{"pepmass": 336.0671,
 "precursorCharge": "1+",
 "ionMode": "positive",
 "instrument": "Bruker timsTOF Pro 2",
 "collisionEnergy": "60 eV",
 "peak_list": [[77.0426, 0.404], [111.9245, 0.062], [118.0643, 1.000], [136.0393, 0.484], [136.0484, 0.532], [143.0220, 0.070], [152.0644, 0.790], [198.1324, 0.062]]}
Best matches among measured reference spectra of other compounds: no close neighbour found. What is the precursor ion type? [M+H]+. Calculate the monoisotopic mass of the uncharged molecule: 335.0594. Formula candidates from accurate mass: C13H18ClNO5S (+1.2 ppm), C7H13F4N7S2 (-3.5 ppm), C9H12Cl2FN9 (+6.4 ppm), C11H21Cl2FNO3P (-6.5 ppm), C14H16F3NOS2 (-8.1 ppm); 93 CHNOPSFCl formulas within 10 ppm. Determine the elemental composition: C13H18ClNO5S. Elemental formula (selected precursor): C13H19ClNO5S+. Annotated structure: COCc1cc(Cl)cc(S(=O)(=O)NC(C(=O)O)C(C)C)c1.
